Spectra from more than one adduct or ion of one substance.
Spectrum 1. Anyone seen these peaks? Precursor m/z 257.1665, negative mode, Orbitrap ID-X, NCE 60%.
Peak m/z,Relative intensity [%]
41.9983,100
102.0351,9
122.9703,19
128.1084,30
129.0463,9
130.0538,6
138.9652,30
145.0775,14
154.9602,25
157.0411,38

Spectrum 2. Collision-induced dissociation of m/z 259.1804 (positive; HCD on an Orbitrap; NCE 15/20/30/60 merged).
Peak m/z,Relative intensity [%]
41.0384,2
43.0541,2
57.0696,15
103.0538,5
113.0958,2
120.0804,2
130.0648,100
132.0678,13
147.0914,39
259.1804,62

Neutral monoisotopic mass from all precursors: 258.1738 from 257.1665 as [M-H]-; 258.1731 from 259.1804 as [M+H]+.
{"formula": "C16H22N2O", "fragments": "from the [M-H]- precursor, 157.0411 C9H5N2O-; 145.0775 C9H9N2-; 129.0463 C8H5N2-; 128.1084 C7H14NO-; 41.9983 CNO-", "smiles": "O=C(CCC(C)(C)C)Nc1c(C)[nH]c2ccccc12"}
